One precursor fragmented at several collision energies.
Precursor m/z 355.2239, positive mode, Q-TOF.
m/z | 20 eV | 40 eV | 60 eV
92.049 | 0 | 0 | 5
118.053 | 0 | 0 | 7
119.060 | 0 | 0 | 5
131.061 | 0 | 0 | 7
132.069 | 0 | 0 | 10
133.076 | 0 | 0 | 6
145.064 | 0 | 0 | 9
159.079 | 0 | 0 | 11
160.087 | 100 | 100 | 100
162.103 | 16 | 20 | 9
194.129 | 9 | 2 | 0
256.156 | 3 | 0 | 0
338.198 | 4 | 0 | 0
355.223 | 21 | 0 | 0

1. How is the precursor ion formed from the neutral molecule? [M+H]+
2. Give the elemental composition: C19H26N6O
3. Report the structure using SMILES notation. CCn1cc(C2OCCCC2NCc2cnc3c(c2)c(C)nn3C)cn1
